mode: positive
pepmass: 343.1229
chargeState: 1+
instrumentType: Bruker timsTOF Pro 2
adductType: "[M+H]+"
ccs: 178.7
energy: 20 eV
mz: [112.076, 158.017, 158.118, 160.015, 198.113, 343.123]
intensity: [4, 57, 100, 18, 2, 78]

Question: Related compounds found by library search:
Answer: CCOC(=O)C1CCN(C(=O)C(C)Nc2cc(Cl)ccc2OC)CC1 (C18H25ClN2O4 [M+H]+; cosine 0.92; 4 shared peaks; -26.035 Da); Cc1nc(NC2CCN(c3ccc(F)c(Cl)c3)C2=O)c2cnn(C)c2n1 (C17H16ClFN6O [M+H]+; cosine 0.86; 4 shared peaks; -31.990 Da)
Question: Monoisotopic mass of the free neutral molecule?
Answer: 342.1146
Question: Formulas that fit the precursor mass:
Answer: C12H21F3N4S2 (-1.0 ppm), C15H25Cl2FO3 (-2.5 ppm), C16H20ClFN2O3 (+2.9 ppm), C10H21ClFN6O2P (+5.9 ppm); 78 CHNOPSFCl formulas within 10 ppm
Question: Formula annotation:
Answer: C16H20ClFN2O3
Question: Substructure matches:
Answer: ester, amide, aniline nitrogen, benzene ring, piperidine, aryl fluoride, aryl chloride
Question: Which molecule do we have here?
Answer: ethyl 1-{2-[(2-chloro-6-fluorophenyl)amino]acetyl}piperidine-4-carboxylate
Question: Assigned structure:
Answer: CCOC(=O)C1CCN(C(=O)CNc2c(F)cccc2Cl)CC1
